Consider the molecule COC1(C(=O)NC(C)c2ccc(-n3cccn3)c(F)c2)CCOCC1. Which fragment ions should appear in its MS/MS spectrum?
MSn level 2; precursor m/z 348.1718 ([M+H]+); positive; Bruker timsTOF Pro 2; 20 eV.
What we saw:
189.0829:100 C11H10FN2+
348.1723:12 C18H23FN3O3+
98.0603:9 C5H8NO+
286.1360:8 C16H17FN3O+
316.1470:6 C17H19FN3O2+
245.1092:2
CCS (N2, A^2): 186.8
